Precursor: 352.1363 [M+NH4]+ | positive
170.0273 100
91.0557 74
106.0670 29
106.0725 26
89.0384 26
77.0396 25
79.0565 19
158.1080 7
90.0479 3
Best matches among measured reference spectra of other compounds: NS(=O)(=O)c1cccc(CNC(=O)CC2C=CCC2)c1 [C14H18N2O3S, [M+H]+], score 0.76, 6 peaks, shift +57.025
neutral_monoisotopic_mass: 334.1021
Empirical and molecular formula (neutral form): C13H22N2O4S2
Which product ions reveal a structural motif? 91.0557 = benzyl/tropylium, 77.0396 = phenyl
SMILES: O=S(=O)(CCC(C)(C)C)NCc1cccc(S(N)(=O)=O)c1
Instrument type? Bruker timsTOF Pro 2
Energy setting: 60 eV
CCS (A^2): 188.7
